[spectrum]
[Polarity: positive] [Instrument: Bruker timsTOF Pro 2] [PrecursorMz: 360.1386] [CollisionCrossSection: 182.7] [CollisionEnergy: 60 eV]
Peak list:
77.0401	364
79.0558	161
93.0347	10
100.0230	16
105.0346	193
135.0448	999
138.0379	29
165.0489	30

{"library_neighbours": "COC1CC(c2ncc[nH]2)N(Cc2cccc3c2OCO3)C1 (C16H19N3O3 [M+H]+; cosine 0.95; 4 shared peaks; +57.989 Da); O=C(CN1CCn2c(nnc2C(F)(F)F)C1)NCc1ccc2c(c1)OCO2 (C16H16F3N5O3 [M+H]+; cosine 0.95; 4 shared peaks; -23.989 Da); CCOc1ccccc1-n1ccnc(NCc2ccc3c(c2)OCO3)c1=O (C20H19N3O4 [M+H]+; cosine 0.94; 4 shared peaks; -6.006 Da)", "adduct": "[M+H]+", "candidate_formulas": "C18H21N3O3S (+2.7 ppm), C16H18FN7S (-4.2 ppm), C10H25N5O5S2 (+4.5 ppm), C14H25F3NO2PS (+4.9 ppm), C13H22ClN7OS (+5.1 ppm); 79 CHNOPSFCl formulas within 10 ppm", "formula": "C18H21N3O3S", "smiles": "CC(=O)NC1(c2nc(C)cs2)CCN(Cc2cccc3c2OCO3)C1"}
